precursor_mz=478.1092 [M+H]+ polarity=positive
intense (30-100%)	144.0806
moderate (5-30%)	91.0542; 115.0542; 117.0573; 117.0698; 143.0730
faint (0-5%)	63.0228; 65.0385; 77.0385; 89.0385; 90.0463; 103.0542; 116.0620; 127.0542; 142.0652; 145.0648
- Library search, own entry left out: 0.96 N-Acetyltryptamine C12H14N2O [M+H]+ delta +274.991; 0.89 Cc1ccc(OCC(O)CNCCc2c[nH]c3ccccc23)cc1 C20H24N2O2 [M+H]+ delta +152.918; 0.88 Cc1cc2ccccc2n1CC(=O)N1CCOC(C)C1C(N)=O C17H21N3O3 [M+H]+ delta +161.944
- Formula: C21H23N3O6S2
- MS2 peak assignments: 144.0806 C10H10N+; 143.0730 C10H9N+; 117.0573 C8H7N+; 115.0542 C9H7+; 91.0542 C7H7+; 89.0385 C7H5+; 77.0385 C6H5+
- What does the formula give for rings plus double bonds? 12
- Identify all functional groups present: lactam; methoxy; sulfonamide; benzene ring; indole
- Write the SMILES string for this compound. C1C(C)C(=O)N(c2ccc(OC)c(S(=O)(=O)NCCc3c[nH]c4ccccc34)c2)S1(=O)=O
- Instrument: Orbitrap ID-X, MSn scans merged into one pseudo-MS2
- Which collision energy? merged NCE 15/20/40/60
